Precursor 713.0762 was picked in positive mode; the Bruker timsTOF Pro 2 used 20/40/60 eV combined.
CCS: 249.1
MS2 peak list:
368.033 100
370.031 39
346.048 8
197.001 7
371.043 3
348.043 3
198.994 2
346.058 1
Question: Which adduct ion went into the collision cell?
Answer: [2M+Na]+
Question: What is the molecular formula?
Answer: C14H16ClNO5S
Question: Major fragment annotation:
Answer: 368.033 C14H16ClNNaO5S+
Question: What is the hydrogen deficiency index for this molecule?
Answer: 7
Question: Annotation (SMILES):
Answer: O=C(NCC1CCS(=O)(=O)C1)c1cc(Cl)c2c(c1)OCCO2
